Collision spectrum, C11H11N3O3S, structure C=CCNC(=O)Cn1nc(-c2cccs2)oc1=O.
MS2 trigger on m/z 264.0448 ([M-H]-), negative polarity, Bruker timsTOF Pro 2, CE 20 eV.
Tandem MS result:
- LARGE [>30%]: 107.991 111.057 126.003 264.045
- MEDIUM [5-30%]: 82.996 138.002 138.043 139.051
